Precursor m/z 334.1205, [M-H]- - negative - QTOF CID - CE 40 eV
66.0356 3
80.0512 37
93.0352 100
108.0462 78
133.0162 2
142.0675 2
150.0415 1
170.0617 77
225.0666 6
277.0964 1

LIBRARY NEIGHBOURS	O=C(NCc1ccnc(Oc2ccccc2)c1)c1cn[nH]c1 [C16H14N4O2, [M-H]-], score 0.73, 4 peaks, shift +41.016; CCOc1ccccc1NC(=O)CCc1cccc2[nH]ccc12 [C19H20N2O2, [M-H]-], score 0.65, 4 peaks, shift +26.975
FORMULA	C19H17N3O3
SMILES	Cn1ccc(C(=O)NCc2ccnc(Oc3ccccc3)c2)cc1=O
NAME	1-methyl-2-oxo-N-[(2-phenoxypyridin-4-yl)methyl]-1,2-dihydropyridine-4-carboxamide
